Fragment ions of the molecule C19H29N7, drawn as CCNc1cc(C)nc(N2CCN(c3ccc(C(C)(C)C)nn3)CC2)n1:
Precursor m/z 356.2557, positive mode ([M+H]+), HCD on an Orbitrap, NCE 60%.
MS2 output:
(57.0696,4) C4H9+; (108.0553,3) C5H6N3+; (122.0710,3) C6H8N3+; (136.0866,4) C7H10N3+; (148.0866,8) C8H10N3+; (151.0974,7) C7H11N4+; (162.1024,3) C9H12N3+; (163.1101,38) C9H13N3+; (177.1134,3) C9H13N4+; (178.1337,100) C10H16N3+;
(179.1289,84) C9H15N4+; (189.1258,5) C11H15N3+; (204.1494,17) C12H18N3+; (205.1446,25) C11H17N4+
